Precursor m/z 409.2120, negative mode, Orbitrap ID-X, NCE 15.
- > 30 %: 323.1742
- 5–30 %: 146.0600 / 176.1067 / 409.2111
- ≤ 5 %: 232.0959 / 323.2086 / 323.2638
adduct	[M-H]-
neutral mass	410.2206
precursor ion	C24H29N2O4-
fragments	323.1742 C20H23N2O2-; 176.1067 C11H14NO-; 146.0600 C9H8NO-
formula	C24H30N2O4
rdbe	11
groups	ester, amide, methoxy, benzene ring
smiles	COC(=O)CCNC(=O)C(Cc1ccccc1)NC(=O)c1ccc(C(C)(C)C)cc1
